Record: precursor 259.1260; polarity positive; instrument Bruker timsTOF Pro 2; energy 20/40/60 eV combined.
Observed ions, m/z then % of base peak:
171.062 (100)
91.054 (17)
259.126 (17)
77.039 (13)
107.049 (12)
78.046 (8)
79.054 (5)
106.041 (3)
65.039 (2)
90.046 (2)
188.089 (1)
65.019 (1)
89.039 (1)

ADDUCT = [M+H]+
FORMULA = C12H16F2N2O2
GROUPS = urea, benzene ring
SMILES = CCNC(=O)NCc1cccc(OCC(F)F)c1
NAME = 1-{[3-(2,2-difluoroethoxy)phenyl]methyl}-3-ethylurea
